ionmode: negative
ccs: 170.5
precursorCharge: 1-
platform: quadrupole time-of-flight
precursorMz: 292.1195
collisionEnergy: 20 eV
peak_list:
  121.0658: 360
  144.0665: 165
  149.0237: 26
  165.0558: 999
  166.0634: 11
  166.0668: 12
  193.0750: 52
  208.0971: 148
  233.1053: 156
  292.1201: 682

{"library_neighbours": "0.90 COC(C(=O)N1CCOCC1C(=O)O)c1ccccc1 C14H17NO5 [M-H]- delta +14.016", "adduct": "[M-H]-", "formula": "C15H19NO5", "fragments": "233.1053 C13H15NO3-; 208.0971 C11H14NO3-; 193.0750 C10H11NO3-; 144.0665 C6H10NO3-; 121.0658 C8H9O-", "groups": "carboxylic acid, amide, methoxy, benzene ring, morpholine", "name": "2-{4-[(2R)-2-methoxy-2-phenylacetyl]morpholin-2-yl}acetic acid", "smiles": "COC(C(=O)N1CCOC(CC(=O)O)C1)c1ccccc1"}
